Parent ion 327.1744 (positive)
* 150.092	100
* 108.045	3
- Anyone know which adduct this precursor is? [M+H]+
- MolecularFormula: C16H26N2O3S
- Which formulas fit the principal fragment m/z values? 150.092 C9H12NO+
- SMILES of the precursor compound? c1cc(C(=O)NC2CCCCC2S(C)(=O)=O)c(C)n1C(C)C
- Which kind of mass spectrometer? Bruker timsTOF Pro 2
- Collision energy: 20 eV
- CCS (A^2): 176.5
